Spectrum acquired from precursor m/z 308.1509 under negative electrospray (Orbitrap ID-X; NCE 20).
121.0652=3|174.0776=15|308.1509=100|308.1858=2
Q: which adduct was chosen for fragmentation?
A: [M-H]-
Q: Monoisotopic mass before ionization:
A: 309.1590
Q: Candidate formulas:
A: C9H23N7O3S (-0.4 ppm), C17H27NS2 (-1.0 ppm), C13H24FNO6 (-1.9 ppm), C17H19N5O (-2.5 ppm); 11 CHNOPSFCl formulas within 5 ppm
Q: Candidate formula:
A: C17H19N5O
Q: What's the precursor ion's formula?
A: C17H18N5O-
Q: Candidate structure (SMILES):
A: COc1cccc(CCNc2cc(-n3ccnc3C)ncn2)c1
